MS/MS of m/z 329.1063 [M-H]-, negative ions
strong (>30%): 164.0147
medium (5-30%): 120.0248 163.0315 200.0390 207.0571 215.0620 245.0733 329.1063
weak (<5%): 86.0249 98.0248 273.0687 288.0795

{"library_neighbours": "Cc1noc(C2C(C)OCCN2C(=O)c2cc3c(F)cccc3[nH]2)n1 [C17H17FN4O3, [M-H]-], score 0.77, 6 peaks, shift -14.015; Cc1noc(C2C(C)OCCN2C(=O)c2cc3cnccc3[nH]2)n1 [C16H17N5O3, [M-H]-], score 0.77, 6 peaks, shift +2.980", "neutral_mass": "330.1128", "formula": "C16H15FN4O3", "fragments": "288.0795 C14H11FN3O3-; 273.0687 C14H10FN2O3-; 245.0733 C13H10FN2O2-; 207.0571 C10H8FN2O2-; 200.0390 C11H5FN2O-; 163.0315 C8H4FN2O-; 120.0248 C7H3FN-", "neutral_losses": "C2H3N (acetonitrile) to 288.0795", "smiles": "Cc1noc(C2C(C)OCCN2C(=O)c2ccc(F)c(C#N)c2)n1", "instrument": "Bruker timsTOF Pro 2", "collision_energy": "20 eV", "ccs": "169.1"}
